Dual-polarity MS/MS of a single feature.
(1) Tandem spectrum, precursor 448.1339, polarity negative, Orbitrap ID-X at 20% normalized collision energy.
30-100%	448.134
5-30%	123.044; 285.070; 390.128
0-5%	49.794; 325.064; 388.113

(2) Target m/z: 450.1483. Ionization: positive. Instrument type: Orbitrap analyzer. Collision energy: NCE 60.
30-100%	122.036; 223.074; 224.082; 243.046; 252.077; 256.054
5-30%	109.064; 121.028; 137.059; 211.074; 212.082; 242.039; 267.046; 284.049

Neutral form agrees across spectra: 449.1412 from 448.1339 as [M-H]-; 449.1410 from 450.1483 as [M+H]+.
Which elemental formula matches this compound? C24H23N3O4S. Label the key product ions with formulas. from the [M-H]- precursor, 390.128 C22H20N3O2S-; 325.064 C17H13N2O3S-; 285.070 C15H13N2O2S-. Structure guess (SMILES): COc1ccccc1OCC(=O)Nc1ccc2c(c1)Sc1ncccc1C(=O)N2C(C)C.
